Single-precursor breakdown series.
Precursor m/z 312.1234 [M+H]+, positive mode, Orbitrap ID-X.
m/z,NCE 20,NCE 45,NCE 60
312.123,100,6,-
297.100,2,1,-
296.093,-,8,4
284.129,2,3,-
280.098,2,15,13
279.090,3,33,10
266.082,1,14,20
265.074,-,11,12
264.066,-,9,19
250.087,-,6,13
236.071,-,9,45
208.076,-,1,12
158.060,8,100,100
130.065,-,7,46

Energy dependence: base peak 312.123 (C18H18NO4+) at low CE -> 158.060 (C10H8NO+) at high CE.
1. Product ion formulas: 280.098 C17H14NO3+; 279.090 C17H13NO3+; 266.082 C16H12NO3+; 265.074 C16H11NO3+; 264.066 C16H10NO3+; 250.087 C16H12NO2+; 236.071 C15H10NO2+; 158.060 C10H8NO+
2. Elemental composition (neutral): C18H17NO4
3. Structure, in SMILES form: COc1cc(OC)c(C=C2C(=O)Nc3ccccc32)c(OC)c1
